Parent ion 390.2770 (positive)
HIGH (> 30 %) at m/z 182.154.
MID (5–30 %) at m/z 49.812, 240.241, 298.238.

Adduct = [M+NH4]+
Neutral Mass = 372.2413
Formula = C22H32N2O3
Rdbe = 8
Smiles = CC1CCN(C(=O)C2CCC(NC(=O)C(C)(C)C)CC2)c2c(O)cccc21
Instrument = Bruker timsTOF Pro 2
Collision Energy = 40 eV
Ccs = 273.6
